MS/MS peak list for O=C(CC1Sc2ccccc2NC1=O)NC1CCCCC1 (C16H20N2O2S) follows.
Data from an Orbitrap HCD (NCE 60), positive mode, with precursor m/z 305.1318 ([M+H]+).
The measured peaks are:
164.0162; 100 "C8H6NOS+"
136.0213; 50 "C7H6NS+"
188.0163; 11 "C10H6NOS+"
83.0852; 7 "C6H11+"
150.0369; 7 "C8H8NS+"
55.0540; 4 "C4H7+"
100.1117; 4 "C6H14N+"
178.0321; 3 "C9H8NOS+"
160.0212; 2 "C9H6NS+"
206.0268; 2 "C10H8NO2S+"
